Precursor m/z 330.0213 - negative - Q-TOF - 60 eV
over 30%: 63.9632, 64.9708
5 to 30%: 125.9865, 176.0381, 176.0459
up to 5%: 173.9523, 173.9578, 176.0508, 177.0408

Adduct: [M-H]-
Formula: C13H14ClNO5S
Smiles: O=C(O)c1cc(Cl)cc(S(=O)(=O)N2CC3COCC3C2)c1
